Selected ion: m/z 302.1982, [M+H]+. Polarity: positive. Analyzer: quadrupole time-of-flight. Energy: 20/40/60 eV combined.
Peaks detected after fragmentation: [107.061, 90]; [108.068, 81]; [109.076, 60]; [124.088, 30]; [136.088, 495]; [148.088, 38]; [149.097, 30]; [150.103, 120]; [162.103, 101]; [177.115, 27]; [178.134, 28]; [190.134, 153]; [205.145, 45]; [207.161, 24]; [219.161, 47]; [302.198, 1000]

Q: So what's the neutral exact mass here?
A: 301.1903
Q: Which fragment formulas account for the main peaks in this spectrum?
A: 219.161 C12H19N4+, 190.134 C11H16N3+, 162.103 C9H12N3+, 150.103 C8H12N3+, 136.088 C7H10N3+, 109.076 C6H9N2+, 108.068 C6H8N2+, 107.061 C6H7N2+
Q: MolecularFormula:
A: C16H23N5O
Q: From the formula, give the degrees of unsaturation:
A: 8
Q: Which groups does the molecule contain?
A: secondary amine, aniline nitrogen, piperidine, pyrimidine
Q: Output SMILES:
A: Cc1cc(N2CCC(NCc3conc3C)CC2)nc(C)n1
